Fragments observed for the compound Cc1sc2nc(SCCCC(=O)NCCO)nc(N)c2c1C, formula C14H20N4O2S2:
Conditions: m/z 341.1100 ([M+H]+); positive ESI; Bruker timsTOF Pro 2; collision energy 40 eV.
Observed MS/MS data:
130.087 100.0% (C6H12NO2+), 212.032 41.8% (C8H10N3S2+), 112.077 16.4% (C6H10NO+), 178.045 4.0% (C8H8N3S+), 195.005 3.5% (C8H7N2S2+), 88.040 3.1% (C3H6NO2+), 70.030 2.9% (C3H4NO+), 86.061 2.8% (C4H8NO+), 252.063 2.7% (C11H14N3S2+), 237.052 2.1% (C11H13N2S2+)
